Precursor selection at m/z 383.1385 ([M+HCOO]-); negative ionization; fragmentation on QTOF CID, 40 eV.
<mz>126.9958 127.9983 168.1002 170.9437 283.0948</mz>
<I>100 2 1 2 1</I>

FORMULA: C17H23ClN2O3
SMILES: CC(CNC(=O)N1CCOC2(CCC2)C1)Oc1ccc(Cl)cc1
